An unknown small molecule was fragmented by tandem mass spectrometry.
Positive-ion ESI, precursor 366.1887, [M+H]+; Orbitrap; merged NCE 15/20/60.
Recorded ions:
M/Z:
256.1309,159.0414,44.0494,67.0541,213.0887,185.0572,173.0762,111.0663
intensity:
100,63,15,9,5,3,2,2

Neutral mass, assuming [M+H]+: 366.1887 - 1.0073 = 365.1814 Da.
23 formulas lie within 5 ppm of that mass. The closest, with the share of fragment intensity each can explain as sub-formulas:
C18H22F3N5 -3.6 ppm, 100%
C13H28N5O5P -3.8 ppm, 99%
C18H27F4NS +3.8 ppm, 98%
C14H28ClN5O4 -4.3 ppm, 67%
C16H24FN7S +4.5 ppm, 100%
Candidate C18H22F3N5 preferred (-3.6 ppm, RDBE 9); candidates such as C16H24FN7S achieve the same coverage only with more heteroatom kinds.
Going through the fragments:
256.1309 C14H17F3N+, loss of C4H6N4
213.0887 C12H12F3+, loss of C6H11N5
159.0414 C8H6F3+, loss of C10H17N5
67.0541 C5H7+, loss of C13H16F3N5
44.0494 C2H6N+, loss of C16H17F3N4
Annotated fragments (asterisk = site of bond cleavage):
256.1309 *C(C)NC1CCCC1c1cccc(C(F)(F)F)c1
213.0887 *C1CCCC1c1cccc(C(F)(F)F)c1
159.0414 *C(*)c1cccc(C(F)(F)F)c1
67.0541 *C1CCCC1*
Result: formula C18H22F3N5, SMILES CC(NC1CCCC1c1cccc(C(F)(F)F)c1)c1nnnn1C1CC1
